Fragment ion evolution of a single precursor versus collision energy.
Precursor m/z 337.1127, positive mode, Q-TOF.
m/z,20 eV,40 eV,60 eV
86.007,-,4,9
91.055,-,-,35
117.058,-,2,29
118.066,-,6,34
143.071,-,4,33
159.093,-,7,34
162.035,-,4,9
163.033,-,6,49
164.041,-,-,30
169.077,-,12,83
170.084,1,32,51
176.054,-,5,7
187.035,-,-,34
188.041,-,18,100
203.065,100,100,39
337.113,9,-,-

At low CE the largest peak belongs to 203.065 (C11H11N2S+); by high CE, 188.041 (C10H8N2S+) is largest.
{"adduct": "[M+H]+", "fragments": "203.065 C11H11N2S+, 188.041 C10H8N2S+, 91.055 C7H7+", "formula": "C18H16N4OS", "name": "4-methyl-1-({2-[(2-methylphenyl)amino]-1,3-thiazol-4-yl}methyl)-2-oxo-1,2-dihydropyridine-3-carbonitrile", "smiles": "Cc1ccccc1Nc1nc(Cn2ccc(C)c(C#N)c2=O)cs1"}
